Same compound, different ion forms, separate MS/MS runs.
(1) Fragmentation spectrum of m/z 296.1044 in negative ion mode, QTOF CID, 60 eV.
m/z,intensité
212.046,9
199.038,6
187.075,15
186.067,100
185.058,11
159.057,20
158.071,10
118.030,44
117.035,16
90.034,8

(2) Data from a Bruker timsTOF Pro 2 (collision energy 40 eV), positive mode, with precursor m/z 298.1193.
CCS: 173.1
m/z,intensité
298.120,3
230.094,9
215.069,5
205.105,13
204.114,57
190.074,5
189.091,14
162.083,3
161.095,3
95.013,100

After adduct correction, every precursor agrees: 297.1117 from 296.1044 as [M-H]-; 297.1120 from 298.1193 as [M+H]+.
1. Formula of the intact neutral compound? C16H15N3O3
2. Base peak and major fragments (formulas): from the [M-H]- precursor, 212.046 C11H6N3O2-; 186.067 C10H8N3O-; 158.071 C9H8N3-
3. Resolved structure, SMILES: COc1cccc(-c2cc(NC(=O)c3ccoc3)n(C)n2)c1
4. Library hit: N-[3-(3-methoxyphenyl)-1-methyl-1H-pyrazol-5-yl]furan-3-carboxamide
